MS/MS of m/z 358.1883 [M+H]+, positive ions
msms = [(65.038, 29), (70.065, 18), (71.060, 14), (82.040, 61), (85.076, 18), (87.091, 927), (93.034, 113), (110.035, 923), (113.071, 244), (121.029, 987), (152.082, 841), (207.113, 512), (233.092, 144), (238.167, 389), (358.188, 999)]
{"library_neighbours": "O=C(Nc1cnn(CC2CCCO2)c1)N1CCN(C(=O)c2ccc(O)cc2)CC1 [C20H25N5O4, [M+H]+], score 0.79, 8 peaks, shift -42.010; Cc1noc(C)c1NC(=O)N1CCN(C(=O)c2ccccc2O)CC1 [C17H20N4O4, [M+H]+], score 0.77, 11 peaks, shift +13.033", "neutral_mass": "357.1801", "candidate_formulas": "C18H23N5O3 (+2.6 ppm), C12H25F2N5O5 (-3.8 ppm), C13H29FN3O5P (-5.2 ppm); 43 CHNOPSFCl formulas within 10 ppm", "formula": "C18H23N5O3", "fragments": "238.167 C11H20N5O+; 233.092 C12H13N2O3+; 207.113 C11H15N2O2+; 152.082 C7H10N3O+; 121.029 C7H5O2+; 113.071 C5H9N2O+; 110.035 C4H4N3O+; 87.091 C4H11N2+", "name": "4-(2-hydroxybenzoyl)-N-[1-(propan-2-yl)-1H-pyrazol-3-yl]piperazine-1-carboxamide", "smiles": "CC(C)n1ccc(NC(=O)N2CCN(C(=O)c3ccccc3O)CC2)n1", "instrument": "Bruker timsTOF Pro 2", "collision_energy": "stepped 20/40/60 eV", "ccs": "177.9"}
